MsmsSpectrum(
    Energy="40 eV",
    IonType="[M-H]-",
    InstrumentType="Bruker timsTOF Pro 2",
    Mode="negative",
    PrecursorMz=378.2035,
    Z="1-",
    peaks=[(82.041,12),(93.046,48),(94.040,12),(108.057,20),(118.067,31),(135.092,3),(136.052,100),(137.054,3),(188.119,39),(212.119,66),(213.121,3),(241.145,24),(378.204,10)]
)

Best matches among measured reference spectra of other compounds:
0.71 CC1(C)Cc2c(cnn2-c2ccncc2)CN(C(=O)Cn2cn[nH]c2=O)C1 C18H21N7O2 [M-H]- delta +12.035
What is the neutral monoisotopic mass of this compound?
379.2121
Formula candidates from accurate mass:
C17H31F2N3O2S (+0.7 ppm), C12H29N9O3S (-1.7 ppm), C20H25N7O (-3.4 ppm), C14H30ClF4N5 (-4.8 ppm), C22H31F2NS (-9.9 ppm); 45 CHNOPSFCl formulas within 10 ppm
What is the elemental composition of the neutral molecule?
C20H25N7O
Major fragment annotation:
241.145 C14H17N4-, 212.119 C13H14N3-, 188.119 C11H14N3-, 136.052 C6H6N3O-, 118.067 C8H8N-, 108.057 C5H6N3-, 93.046 C5H5N2-, 82.041 C3H4N3-
Structure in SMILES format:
CC1(C)Cc2c(cnn2-c2ccccn2)CN(C(=O)CCCc2c[nH]nn2)C1
